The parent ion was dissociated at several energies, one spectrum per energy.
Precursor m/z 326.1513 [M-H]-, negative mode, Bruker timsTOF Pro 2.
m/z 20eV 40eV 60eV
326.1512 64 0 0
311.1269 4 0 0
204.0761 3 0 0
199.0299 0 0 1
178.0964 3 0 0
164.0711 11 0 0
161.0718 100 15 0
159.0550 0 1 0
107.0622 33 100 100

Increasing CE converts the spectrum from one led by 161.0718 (C9H9N2O-) to one led by 107.0622 (C6H7N2-).
Q: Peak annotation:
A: 164.0711 C9H10NO2-, 161.0718 C9H9N2O-, 107.0622 C6H7N2-
Q: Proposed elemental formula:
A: C18H21N3O3
Q: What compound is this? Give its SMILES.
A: C(OC)(C(=O)NCCC(=O)Nc1cccc(C)n1)c1ccccc1
